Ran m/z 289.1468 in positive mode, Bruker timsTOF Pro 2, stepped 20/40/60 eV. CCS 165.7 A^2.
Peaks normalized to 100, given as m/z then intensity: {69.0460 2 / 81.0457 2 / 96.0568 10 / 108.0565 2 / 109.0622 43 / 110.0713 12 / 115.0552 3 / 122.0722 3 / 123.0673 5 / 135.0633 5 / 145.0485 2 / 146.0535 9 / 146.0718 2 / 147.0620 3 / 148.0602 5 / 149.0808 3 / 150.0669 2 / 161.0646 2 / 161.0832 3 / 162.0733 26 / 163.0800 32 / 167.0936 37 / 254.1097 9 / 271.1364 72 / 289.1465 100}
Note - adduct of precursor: [M+H]+
What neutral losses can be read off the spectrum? H2O (water) to 271.1364
Which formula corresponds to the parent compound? C15H17FN4O
What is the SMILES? Nc1ccnc(CN2CC(O)CC2c2ccc(F)cc2)n1
So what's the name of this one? 1-[(4-aminopyrimidin-2-yl)methyl]-5-(4-fluorophenyl)pyrrolidin-3-ol
